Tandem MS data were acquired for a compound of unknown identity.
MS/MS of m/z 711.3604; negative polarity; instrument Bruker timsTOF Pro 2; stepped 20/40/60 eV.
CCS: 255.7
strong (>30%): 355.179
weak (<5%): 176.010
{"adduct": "[2M-H]-", "formula": "C19H24N4O3", "smiles": "CN(CC12CC3CC(CC(C3)C1)C2)C(=O)Cn1c(=O)[nH]cc(C#N)c1=O", "name": "N-[(adamantan-1-yl)methyl]-2-(5-cyano-2,6-dioxo-1,2,3,6-tetrahydropyrimidin-1-yl)-N-methylacetamide"}
